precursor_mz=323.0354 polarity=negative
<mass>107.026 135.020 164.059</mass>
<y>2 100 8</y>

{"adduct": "[M-H]-", "candidate_formulas": "C9H19F2O4PS2 (-1.1 ppm), C15H14Cl2N2O2 (-1.7 ppm), C9H8F4N6OS (+3.2 ppm), C12H14ClFO7 (+4.5 ppm), C15H17O2PS2 (+5.9 ppm); 107 CHNOPSFCl formulas within 10 ppm", "formula": "C15H14Cl2N2O2", "groups": "amide, benzene ring, pyridine, aryl chloride", "smiles": "CCC(=O)Nc1ccc(=O)n(Cc2ccc(Cl)c(Cl)c2)c1", "instrument": "Bruker timsTOF Pro 2", "collision_energy": "40 eV", "ccs": "177.7"}
